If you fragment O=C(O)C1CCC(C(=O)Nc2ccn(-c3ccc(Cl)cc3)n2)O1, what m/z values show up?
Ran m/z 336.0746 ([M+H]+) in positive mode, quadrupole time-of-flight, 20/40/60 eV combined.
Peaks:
**Big peaks, above 30% of base peak** 336.075 [C15H15ClN3O4+],290.069 [C14H13ClN3O2+],194.049 [C9H9ClN3+]
**Mid-size peaks, 5-30%** 262.074 [C13H13ClN3O+],244.064 [C13H11ClN3+],220.028 [C10H7ClN3O+],204.033 [C10H7ClN3+],179.038 [C9H8ClN2+],177.022 [C9H6ClN2+],115.040 [C5H7O3+],87.045 [C4H7O2+]
